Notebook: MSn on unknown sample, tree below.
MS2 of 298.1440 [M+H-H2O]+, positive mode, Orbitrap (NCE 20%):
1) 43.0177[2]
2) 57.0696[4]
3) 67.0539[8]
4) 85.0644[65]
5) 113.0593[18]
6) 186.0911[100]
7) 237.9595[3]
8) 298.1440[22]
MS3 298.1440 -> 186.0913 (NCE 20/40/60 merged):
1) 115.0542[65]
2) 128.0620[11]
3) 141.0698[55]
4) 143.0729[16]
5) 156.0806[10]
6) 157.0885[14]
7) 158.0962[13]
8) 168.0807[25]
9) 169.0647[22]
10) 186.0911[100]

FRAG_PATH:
C18H20NO3+ -(C6H8O2)-> C12H12NO+
- Molecular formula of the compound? C18H21NO4
- Structural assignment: O=C(NCC(O)c1ccc(-c2ccco2)cc1)C1CCOCC1
